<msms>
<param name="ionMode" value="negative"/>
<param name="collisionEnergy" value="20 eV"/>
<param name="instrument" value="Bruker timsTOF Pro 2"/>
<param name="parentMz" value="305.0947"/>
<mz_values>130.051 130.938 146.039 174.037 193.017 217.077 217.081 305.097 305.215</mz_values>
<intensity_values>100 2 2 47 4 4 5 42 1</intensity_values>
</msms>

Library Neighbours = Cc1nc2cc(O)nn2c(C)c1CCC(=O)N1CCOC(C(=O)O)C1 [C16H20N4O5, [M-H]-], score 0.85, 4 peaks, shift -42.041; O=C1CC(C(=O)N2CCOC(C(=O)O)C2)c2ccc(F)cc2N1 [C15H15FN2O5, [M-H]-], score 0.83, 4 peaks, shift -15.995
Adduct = [M-H]-
Candidate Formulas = C15H21ClF2S (-0.3 ppm), C15H15FN2O4 (+1.3 ppm), C10H16ClFN6O2 (+4.1 ppm), C14H20ClFO4 (-4.7 ppm); 54 CHNOPSFCl formulas within 10 ppm
Formula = C15H15FN2O4
Fragments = 174.037 C10H5FNO-; 130.051 C5H8NO3-
Groups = carboxylic acid; amide; benzene ring; indole; morpholine; aryl fluoride
Smiles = O1CCN(C(=O)Cc2c[nH]c3cc(F)ccc23)CC1C(=O)O
